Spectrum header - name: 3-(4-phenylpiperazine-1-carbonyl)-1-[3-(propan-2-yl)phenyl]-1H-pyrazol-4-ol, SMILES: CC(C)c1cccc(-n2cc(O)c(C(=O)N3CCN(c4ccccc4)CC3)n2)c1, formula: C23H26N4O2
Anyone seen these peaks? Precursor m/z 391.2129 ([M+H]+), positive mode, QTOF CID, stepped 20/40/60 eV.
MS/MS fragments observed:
91.0548 (4), 104.0498 (2), 119.0861 (5), 120.0815 (17), 130.0660 (3), 131.0735 (3), 132.0450 (4), 146.0970 (4), 161.1081 (3), 163.1236 (30), 214.0733 (3), 229.0975 (100), 272.1396 (10), 298.1558 (3), 348.1707 (4), 391.2136 (58)
Collision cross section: 208.3
